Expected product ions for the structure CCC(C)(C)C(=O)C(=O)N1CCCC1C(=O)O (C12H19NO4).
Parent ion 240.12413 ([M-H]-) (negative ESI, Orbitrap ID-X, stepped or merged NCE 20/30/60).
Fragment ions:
         m/z            I          Ion
======================================
    40.01886        0.151       C2H2N-
    66.03445        0.092       C4H4N-
    96.04491        0.028      C5H6NO-
   115.07556        0.030     C6H11O2-
   140.10796        0.035     C8H14NO-
   168.13883        1.000    C10H18NO-
   212.12762        0.038   C11H18NO3-
   240.12314        0.620   C12H18NO4-
